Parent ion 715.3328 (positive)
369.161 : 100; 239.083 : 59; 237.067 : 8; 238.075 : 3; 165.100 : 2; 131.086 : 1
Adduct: [2M+Na]+. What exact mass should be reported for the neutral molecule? 346.1715. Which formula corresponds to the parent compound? C19H26N2O2S. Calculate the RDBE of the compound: 8. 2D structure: O=C(CSC1CCCc2ccccc21)NCCCN1CCCC1=O. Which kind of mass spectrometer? Bruker timsTOF Pro 2. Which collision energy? 60 eV. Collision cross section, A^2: 265.1.
